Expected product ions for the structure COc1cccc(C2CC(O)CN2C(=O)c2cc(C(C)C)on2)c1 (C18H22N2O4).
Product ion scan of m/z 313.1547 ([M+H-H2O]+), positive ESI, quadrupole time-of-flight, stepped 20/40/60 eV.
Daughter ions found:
115.0532;0.11 (C9H7+)
116.0621;0.31 (C9H8+)
127.0549;0.25 (C10H7+)
129.0698;0.05 (C10H9+)
138.0548;0.14 (C7H8NO2+)
144.0583;0.68 (C10H8O+)
155.0798;0.07 (C7H11N2O2+)
159.0808;1.00 (C11H11O+)
